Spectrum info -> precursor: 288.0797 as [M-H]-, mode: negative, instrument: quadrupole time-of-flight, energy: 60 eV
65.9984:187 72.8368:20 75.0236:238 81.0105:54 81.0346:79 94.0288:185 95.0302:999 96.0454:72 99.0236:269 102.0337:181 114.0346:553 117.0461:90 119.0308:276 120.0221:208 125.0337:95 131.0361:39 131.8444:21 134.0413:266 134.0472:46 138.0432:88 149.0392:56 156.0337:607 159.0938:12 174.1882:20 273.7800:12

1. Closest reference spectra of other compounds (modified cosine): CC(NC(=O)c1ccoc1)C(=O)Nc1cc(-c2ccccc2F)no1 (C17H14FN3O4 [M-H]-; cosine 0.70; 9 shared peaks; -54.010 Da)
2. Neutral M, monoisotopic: 289.0863
3. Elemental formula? C14H12FN3O3
4. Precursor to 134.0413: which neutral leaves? C6H6N2O3
5. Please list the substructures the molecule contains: amide; lactam; benzene ring; aryl fluoride
6. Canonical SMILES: O=C1CCC(C(=O)Nc2cc(-c3ccccc3F)no2)N1
